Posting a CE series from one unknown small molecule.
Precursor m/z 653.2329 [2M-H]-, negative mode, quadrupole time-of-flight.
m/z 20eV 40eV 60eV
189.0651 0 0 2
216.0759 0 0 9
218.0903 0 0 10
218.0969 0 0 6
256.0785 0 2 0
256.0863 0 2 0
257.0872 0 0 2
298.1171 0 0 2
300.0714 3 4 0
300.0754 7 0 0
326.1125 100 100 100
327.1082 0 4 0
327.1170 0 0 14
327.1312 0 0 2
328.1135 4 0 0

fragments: 326.1125 C15H15F3N3O2-; 218.0903 C9H11F3N3-
formula: C15H16F3N3O2
smiles: Cc1ccc(C(=O)N2CCCC(c3cc(C(F)(F)F)[nH]n3)C2)o1
